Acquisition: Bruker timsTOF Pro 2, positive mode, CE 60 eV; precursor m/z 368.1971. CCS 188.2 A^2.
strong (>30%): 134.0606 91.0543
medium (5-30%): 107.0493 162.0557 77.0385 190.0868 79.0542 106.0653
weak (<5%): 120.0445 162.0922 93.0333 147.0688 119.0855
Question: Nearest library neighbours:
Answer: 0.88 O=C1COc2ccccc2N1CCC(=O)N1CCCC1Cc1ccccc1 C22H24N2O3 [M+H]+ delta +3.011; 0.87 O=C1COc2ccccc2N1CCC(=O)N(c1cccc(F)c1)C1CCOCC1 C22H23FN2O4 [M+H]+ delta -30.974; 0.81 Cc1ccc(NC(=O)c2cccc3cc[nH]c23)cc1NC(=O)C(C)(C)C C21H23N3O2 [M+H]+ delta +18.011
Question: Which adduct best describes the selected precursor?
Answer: [M+H]+
Question: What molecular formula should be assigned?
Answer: C21H25N3O3
Question: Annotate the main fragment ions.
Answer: 162.0557 C9H8NO2+, 134.0606 C8H8NO+, 107.0493 C7H7O+, 91.0543 C7H7+, 77.0385 C6H5+
Question: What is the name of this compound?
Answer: 3-[3-(3-oxo-3,4-dihydro-2H-1,4-benzoxazin-4-yl)propyl]-1-(2-phenylpropyl)urea
Question: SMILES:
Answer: CC(CNC(=O)NCCCN1C(=O)COc2ccccc21)c1ccccc1
